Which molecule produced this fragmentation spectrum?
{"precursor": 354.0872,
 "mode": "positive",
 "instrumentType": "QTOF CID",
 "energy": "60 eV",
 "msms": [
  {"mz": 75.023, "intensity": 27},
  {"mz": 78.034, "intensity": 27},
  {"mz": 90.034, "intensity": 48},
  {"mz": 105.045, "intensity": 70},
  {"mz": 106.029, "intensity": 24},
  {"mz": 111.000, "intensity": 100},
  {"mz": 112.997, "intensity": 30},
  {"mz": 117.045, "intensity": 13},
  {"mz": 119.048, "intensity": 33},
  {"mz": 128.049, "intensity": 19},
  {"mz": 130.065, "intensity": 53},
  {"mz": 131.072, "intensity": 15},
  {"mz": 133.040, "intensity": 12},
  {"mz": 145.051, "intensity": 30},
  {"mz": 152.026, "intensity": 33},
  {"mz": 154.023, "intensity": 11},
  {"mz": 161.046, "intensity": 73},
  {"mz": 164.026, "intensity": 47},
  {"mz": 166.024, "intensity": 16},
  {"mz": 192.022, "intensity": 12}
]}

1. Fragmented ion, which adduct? [M+H]+
2. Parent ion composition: C16H13ClN7O+
3. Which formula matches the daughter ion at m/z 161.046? C7H5N4O+
4. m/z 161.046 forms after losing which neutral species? C9H8ClN3
5. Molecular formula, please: C16H12ClN7O
6. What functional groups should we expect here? amide; benzene ring; aryl chloride
7. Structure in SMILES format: Cc1c(C(=O)Nc2ccc3[nH]nnc3c2)nnn1-c1ccccc1Cl
